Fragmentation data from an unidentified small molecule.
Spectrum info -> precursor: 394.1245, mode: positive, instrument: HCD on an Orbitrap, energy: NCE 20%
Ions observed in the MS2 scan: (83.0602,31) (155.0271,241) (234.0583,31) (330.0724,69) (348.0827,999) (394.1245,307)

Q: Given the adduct [M+H]+, what is the neutral mass? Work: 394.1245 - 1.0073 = 393.1172 Da.
Exam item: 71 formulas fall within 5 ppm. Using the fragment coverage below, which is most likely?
C13H24ClN7OS2 0.0 ppm, 100%
C12H24N7O2PS2 +0.4 ppm, 100%
C18H23N3O3S2 -2.2 ppm, 100%
Parsimony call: C18H23N3O3S2 (-2.2 ppm, RDBE 9) beats C13H24ClN7OS2, which covers the fragments equally but needs more heteroatom kinds.
How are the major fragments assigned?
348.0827 C16H18N3O2S2+, loss of ethanol (C2H6O)
330.0724 C16H16N3OS2+, loss of C2H8O2
234.0583 C12H12NO2S+, loss of C6H12N2OS
155.0271 C6H7N2OS+, loss of C12H17NO2S
83.0602 C4H7N2+, loss of C14H17NO3S2
For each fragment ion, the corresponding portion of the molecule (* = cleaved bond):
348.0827 *C(=O)c1c(NC(=O)CSc2nccn2C)sc2c1CCCCC2
234.0583 *CC(=O)Nc1sc2c(c1C(*)=O)CCCCC2
155.0271 *C(=O)CSc1nccn1C
83.0602 *c1nccn1C
These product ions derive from CCOC(=O)c1c(NC(=O)CSc2nccn2C)sc2c1CCCCC2, molecular formula C18H23N3O3S2.
